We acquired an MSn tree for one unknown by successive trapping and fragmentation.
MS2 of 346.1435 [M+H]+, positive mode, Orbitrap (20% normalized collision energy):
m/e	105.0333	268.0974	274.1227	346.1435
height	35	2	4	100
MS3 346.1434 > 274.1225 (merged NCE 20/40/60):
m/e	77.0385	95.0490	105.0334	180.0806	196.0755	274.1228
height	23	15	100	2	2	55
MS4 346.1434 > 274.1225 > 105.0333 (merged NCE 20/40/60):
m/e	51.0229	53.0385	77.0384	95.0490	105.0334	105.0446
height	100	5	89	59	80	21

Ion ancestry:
C22H20NO3+ -(C3H4O2)-> C19H16NO+ -(C12H11N)-> C7H5O+
Q: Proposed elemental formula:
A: C22H19NO3
Q: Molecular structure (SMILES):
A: CCOC(=O)c1ccc(N(C(=O)c2ccccc2)c2ccccc2)cc1
Q: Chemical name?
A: ethyl 4-(benzoylanilino)benzoate
